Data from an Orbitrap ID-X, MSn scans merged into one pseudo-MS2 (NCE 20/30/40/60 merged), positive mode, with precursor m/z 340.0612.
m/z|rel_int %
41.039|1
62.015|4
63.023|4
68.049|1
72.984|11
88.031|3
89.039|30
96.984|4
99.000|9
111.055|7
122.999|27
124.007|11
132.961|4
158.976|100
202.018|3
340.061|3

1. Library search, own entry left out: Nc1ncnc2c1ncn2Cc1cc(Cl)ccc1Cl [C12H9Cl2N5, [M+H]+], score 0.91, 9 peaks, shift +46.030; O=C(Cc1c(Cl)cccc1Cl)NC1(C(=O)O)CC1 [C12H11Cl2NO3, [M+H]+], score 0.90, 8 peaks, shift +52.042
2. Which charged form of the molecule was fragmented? [M+H]+
3. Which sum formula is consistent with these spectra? C15H15Cl2N3O2
4. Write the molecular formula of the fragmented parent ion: C15H16Cl2N3O2+
5. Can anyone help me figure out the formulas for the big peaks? 158.976 C7H5Cl2+; 124.007 C7H5Cl+; 122.999 C7H4Cl+; 111.055 C5H7N2O+; 89.039 C7H5+
6. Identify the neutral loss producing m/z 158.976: C8H11N3O2
7. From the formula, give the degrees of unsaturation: 9
8. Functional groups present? amide; methoxy; benzene ring; pyrimidine; aryl chloride
9. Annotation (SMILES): O(C)c1nccc(C(=O)N(CC)Cc2ccc(Cl)c(Cl)c2)n1
